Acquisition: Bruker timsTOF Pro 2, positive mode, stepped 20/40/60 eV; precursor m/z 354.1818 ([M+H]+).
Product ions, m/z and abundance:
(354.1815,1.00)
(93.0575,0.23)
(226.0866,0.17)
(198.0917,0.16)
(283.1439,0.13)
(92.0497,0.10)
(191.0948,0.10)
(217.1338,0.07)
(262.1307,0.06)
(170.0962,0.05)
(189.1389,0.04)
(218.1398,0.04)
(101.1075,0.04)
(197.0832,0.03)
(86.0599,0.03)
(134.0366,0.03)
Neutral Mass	353.1739
Precursor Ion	C20H24N3O3+
Formula	C20H23N3O3
Rdbe	11
Smiles	CC1C(=O)NCCCN1C(=O)Cc1cccc(OCc2cccnc2)c1
